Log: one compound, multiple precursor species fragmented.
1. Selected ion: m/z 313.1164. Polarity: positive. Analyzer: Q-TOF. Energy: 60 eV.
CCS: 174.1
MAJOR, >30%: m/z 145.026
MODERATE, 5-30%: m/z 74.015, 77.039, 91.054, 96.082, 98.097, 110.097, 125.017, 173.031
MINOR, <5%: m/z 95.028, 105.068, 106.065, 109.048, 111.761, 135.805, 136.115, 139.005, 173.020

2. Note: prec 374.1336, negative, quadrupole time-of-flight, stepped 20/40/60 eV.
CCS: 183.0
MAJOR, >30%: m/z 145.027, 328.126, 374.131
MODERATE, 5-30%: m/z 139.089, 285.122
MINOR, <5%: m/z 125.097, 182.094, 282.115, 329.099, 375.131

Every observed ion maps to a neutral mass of 329.1357 from 313.1164 as [M+H-NH3]+, 329.1354 from 374.1336 as [M+HCOO]-.
Which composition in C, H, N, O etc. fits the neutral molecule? C15H18F3N3O2. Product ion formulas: from the [M+HCOO]- precursor, 328.126 C15H17F3N3O2-, 285.122 C14H16F3N2O-, 145.027 C7H4F3-. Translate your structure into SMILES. NC(=O)NCC1CCCCN1C(=O)c1cccc(C(F)(F)F)c1. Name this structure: ({1-[3-(trifluoromethyl)benzoyl]piperidin-2-yl}methyl)urea.
